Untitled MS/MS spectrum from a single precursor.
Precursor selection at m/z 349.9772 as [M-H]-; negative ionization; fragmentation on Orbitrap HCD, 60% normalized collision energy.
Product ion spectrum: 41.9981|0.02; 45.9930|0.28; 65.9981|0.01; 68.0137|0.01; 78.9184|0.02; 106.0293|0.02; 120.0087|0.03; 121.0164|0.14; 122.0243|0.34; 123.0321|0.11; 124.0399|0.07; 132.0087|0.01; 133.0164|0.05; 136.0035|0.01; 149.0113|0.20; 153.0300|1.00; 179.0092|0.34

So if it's [M-H]-, the molecule itself is 349.9772 + 1.0073 = 350.9845 Da.
Allowing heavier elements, C13H10BrN3O4 fits at -2.8 ppm (RDBE 10).
Here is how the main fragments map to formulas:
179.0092 C7H3N2O4-, loss of C6H6BrN
153.0300 C6H5N2O3-, loss of C7H4BrNO
149.0113 C7H3NO3-, loss of C6H6BrN2O
123.0321 C6H5NO2-, loss of C7H4BrN2O2
122.0243 C6H4NO2-, loss of C7H5BrN2O2
121.0164 C6H3NO2-, loss of C7H6BrN2O2
45.9930 NO2-, loss of C13H9BrN2O2
Likely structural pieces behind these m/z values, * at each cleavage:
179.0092 *C(=O)Nc1ccc([N+](=O)[O-])cc1O
153.0300 *Nc1ccc([N+](=O)[O-])cc1O
123.0321 *c1ccc([N+](*)=O)cc1O
122.0243 *c1ccc([N+](*)=O)cc1O
Compound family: Benzenoids > Phenols > Nitrophenols
Formula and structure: C13H10BrN3O4; O=C(Nc1ccc([N+](=O)[O-])cc1O)Nc1ccccc1Br
